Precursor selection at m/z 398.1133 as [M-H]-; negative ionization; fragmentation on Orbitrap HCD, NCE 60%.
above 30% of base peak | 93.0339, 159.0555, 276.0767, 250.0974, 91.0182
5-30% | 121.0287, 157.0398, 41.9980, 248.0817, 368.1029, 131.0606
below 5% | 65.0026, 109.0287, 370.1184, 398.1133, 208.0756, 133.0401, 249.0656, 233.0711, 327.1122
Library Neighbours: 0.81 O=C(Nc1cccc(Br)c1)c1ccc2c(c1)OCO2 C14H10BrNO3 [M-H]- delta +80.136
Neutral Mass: 399.1219
Candidate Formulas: C14H25NO10S (+1.7 ppm), C14H27FN3O3PS2 (-2.4 ppm), C15H18F5N3O4 (-2.9 ppm), C23H17N3O4 (-3.3 ppm), C10H24F3N5O4S2 (-4.0 ppm); 80 CHNOPSFCl formulas within 5 ppm
Formula: C23H17N3O4
Precursor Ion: C23H16N3O4-
Fragments: 276.0767 C16H10N3O2-; 159.0555 C9H7N2O-; 93.0339 C6H5O-
Rdbe: 17
Smiles: Cc1nc2ccccc2c(=O)n1-c1cccc(NC(=O)c2ccc3c(c2)OCO3)c1
